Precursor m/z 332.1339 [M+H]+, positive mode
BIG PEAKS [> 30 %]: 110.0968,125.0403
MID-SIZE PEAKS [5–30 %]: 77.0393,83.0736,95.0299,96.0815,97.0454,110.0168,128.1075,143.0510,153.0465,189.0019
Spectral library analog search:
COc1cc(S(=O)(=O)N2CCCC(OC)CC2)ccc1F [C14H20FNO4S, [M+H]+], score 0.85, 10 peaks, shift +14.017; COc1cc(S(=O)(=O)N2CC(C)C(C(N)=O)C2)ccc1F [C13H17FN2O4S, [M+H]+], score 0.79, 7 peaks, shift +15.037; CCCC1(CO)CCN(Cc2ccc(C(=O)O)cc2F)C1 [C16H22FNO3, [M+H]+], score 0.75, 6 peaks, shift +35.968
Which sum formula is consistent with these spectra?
C15H22FNO4S
Formula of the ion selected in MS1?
C15H23FNO4S+
Which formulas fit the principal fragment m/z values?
189.0019 C7H6FO3S+; 153.0465 C4H11NO3S+; 128.1075 C7H14NO+; 125.0403 C7H6FO+; 110.0968 C7H12N+; 96.0815 C6H10N+; 95.0299 C6H4F+; 83.0736 C5H9N+
Write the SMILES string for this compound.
c1(OC)cc(S(=O)(=O)N2CCCCC(COC)C2)ccc1F
MS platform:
Bruker timsTOF Pro 2
Which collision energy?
40 eV
CCS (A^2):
169.7
